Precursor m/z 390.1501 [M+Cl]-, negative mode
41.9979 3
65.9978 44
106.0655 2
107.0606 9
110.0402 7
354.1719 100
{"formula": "C19H22FN5O", "fragments": "354.1719 C19H21FN5O-, 41.9979 CNO-", "groups": "lactam; aniline nitrogen; nitrile; guanidine; benzene ring; piperazine; aryl fluoride", "smiles": "N#CC1C(=O)NC(N2CCN(c3ccccc3F)CC2)=NC12CCCC2", "instrument": "Orbitrap ID-X", "collision_energy": "stepped or merged NCE 15/20/60"}
